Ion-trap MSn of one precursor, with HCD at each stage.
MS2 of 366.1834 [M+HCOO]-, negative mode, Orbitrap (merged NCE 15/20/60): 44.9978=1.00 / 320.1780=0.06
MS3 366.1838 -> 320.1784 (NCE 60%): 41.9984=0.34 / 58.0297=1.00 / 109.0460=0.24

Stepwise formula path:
C18H25FN3O4- -(CH2O2)-> C17H23FN3O2-
What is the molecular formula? C17H24FN3O2
Output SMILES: C1(CN(C)C(=O)NCc2ccc(F)c(C)c2)CCN(C(C)=O)C1
